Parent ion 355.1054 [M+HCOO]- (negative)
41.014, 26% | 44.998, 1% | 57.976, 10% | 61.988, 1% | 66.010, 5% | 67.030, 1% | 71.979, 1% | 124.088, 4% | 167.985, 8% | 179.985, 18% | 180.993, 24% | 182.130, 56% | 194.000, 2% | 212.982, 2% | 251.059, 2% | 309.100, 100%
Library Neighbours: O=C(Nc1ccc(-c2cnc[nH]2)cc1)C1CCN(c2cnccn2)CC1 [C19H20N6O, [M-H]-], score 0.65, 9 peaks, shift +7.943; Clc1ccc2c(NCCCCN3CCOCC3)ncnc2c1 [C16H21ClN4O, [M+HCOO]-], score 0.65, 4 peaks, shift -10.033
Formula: C11H17F3N4OS
Smiles: CC1(C)CN(CCNc2nc(C(F)(F)F)ns2)CCO1
Instrument: Orbitrap ID-X, MSn scans merged into one pseudo-MS2
Collision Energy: stepped or merged NCE 15/20/40/60
